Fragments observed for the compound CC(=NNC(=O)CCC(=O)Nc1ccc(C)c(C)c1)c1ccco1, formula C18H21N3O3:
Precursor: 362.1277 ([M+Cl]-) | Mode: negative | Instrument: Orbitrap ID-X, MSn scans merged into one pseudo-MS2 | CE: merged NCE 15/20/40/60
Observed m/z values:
41.003/5  41.998/6  53.003/2  55.019/4  95.061/12  120.082/38  123.056/13  146.061/5  156.082/2  172.077/3  174.092/100  202.087/87  326.151/49
